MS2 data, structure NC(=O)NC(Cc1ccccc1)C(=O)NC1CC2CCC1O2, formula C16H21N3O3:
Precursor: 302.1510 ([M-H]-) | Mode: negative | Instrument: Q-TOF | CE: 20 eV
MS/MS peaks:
(91.0552, 3) C7H7- | (167.0821, 18) C8H11N2O2- | (242.1179, 20) C15H16NO2- | (242.1265, 5) | (259.1450, 100) C15H19N2O2- | (302.1524, 3) C16H20N3O3-
Ion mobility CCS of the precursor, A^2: 175.8
